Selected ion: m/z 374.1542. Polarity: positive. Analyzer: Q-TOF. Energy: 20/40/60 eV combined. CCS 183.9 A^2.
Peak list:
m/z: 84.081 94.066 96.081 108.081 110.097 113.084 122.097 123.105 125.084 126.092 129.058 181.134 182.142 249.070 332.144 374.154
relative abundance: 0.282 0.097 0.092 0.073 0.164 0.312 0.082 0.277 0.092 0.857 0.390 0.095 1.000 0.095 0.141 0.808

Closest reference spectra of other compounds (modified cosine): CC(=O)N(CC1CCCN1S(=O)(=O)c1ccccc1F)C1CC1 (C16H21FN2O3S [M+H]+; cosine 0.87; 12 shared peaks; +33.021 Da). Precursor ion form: [M+H]+. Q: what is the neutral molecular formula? C19H23N3O3S. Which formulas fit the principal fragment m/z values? 182.142 C10H18N2O+; 129.058 C9H7N+; 126.092 C7H12NO+; 113.084 C6H11NO+; 84.081 C5H10N+. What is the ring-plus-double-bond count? 10. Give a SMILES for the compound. N1(S(=O)(=O)c2cccc3cnccc23)CCCC1CN(C(C)=O)C1CC1.
